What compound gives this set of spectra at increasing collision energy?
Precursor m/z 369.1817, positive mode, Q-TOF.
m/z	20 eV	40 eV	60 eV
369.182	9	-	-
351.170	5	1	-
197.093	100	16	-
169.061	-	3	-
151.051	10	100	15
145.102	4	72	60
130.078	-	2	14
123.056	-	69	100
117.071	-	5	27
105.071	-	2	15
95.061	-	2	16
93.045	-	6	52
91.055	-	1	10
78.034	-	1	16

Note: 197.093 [C9H13N2O3+] is the top peak at low CE, replaced by 123.056 [C6H7N2O+] once the energy is high.
Ion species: [M+H]+. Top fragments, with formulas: 197.093 C9H13N2O3+; 151.051 C7H7N2O2+; 145.102 C11H13+; 130.078 C10H10+; 123.056 C6H7N2O+; 117.071 C9H9+; 105.071 C8H9+; 95.061 C5H7N2+. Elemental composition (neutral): C21H24N2O4. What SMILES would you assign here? CCOC(=O)Cn1cccc(NC(=O)Cc2ccc3c(c2)CCCC3)c1=O.
